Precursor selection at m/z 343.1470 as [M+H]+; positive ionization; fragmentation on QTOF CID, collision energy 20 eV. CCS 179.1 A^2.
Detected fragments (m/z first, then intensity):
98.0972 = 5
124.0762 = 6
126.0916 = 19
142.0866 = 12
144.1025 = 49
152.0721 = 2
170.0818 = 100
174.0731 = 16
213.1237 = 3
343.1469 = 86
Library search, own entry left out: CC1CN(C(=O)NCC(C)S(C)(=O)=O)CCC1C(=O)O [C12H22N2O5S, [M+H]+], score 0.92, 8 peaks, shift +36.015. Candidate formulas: C16H20F2N2O4 (+1.8 ppm), C13H27ClN2O4S (+5.0 ppm), C24H19FO (-6.6 ppm); 64 CHNOPSFCl formulas within 10 ppm. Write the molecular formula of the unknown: C16H20F2N2O4. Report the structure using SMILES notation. CC1CN(C(=O)NCCOc2ccc(F)cc2F)CCC1C(=O)O.
